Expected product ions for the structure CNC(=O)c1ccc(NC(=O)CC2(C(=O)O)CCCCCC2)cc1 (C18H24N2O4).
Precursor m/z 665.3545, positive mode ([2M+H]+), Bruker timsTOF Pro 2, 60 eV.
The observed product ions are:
287.177/1.00 = C17H23N2O2+
151.088/0.55 = C8H11N2O+
333.181/0.20 = C18H25N2O4+
193.098/0.20 = C10H13N2O2+
177.067/0.17 = C9H9N2O2+
315.171/0.17 = C18H23N2O3+
120.046/0.12 = C7H6NO+
95.086/0.08 = C7H11+
230.154/0.06 = C15H20NO+
111.118/0.04 = C8H15+
137.098/0.04 = C9H13O+
245.167/0.03 = C15H21N2O+
69.070/0.03 = C5H9+
119.087/0.02 = C9H11+
CCS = 252.2
